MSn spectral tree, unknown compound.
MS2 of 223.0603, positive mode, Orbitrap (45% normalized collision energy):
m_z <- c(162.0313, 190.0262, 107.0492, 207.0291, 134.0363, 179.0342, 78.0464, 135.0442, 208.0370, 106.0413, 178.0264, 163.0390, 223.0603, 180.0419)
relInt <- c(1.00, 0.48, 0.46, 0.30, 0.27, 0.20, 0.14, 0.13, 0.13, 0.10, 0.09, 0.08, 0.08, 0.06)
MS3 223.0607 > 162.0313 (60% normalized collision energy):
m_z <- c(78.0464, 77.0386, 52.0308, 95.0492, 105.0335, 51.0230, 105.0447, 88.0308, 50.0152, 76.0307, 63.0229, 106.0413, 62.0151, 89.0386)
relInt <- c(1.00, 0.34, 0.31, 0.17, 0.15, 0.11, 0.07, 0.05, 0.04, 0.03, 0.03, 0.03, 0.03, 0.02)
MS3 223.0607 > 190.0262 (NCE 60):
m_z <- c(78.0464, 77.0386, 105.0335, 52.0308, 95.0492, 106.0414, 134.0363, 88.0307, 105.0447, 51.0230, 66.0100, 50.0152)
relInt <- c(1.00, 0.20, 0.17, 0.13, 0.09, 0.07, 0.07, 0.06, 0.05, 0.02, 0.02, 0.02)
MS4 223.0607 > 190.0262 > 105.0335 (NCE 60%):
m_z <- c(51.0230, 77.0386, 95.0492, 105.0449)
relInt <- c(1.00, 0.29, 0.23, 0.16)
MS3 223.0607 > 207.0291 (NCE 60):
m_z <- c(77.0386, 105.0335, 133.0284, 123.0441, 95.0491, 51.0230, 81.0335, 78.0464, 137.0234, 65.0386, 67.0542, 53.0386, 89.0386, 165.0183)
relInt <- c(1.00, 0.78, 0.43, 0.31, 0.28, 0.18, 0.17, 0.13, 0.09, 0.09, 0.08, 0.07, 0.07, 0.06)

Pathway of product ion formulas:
C11H11O5+ -(C2H5O2)-> C9H6O3+
C11H11O5+ -(CH5O)-> C10H6O4+
C11H11O5+ -(CH4)-> C10H7O5+
1. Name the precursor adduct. [M+H]+
2. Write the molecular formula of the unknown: C11H10O5
3. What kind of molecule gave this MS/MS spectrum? Hydroxycoumarins
4. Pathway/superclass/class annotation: Shikimates and Phenylpropanoids; Coumarins; Simple coumarins
5. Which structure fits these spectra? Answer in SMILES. COc1cc2ccc(=O)oc2c(O)c1OC
6. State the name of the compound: Fraxidin
7. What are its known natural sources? Saposhnikovia divaricata, Salsola laricifolia and others
